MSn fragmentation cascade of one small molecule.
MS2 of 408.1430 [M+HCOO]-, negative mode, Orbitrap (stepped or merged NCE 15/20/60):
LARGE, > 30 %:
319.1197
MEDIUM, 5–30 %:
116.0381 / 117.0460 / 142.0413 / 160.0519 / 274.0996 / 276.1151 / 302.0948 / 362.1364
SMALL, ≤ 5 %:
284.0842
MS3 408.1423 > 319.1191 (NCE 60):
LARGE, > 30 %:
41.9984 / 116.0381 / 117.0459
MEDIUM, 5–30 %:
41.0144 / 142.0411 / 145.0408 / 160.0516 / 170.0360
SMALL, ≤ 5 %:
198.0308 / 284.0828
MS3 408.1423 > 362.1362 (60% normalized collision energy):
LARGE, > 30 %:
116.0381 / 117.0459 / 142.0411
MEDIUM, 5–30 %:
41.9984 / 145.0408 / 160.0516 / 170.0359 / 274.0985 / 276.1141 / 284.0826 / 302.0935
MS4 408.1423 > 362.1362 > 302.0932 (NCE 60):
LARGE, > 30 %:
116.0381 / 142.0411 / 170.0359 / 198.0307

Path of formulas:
C19H18N7O4- -(CH2O2)-> C18H16N7O2-
What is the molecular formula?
C18H17N7O2
What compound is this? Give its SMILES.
NC(=O)C1Cc2ccccc2CN1C(=O)c1cccc(-n2nnnc2N)c1
